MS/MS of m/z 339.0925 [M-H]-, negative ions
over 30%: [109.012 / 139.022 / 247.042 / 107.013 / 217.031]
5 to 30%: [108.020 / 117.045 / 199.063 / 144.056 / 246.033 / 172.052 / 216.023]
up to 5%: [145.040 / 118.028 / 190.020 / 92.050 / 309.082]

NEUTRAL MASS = 340.0994
FORMULA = C17H16N4O2S
FRAGMENTS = 247.042 C11H9N3O2S-; 199.063 C10H7N4O-; 139.022 C7H7OS-; 109.012 C6H5S-; 108.020 C4H2N3O-
SMILES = O=C(Nc1cnn(Cc2ccncc2)c1)c1cc2c(s1)CCOC2
NAME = N-{1-[(pyridin-4-yl)methyl]-1H-pyrazol-4-yl}-4H,6H,7H-thieno[3,2-c]pyran-2-carboxamide
INSTRUMENT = Bruker timsTOF Pro 2
COLLISION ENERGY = 40 eV
CCS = 191.2
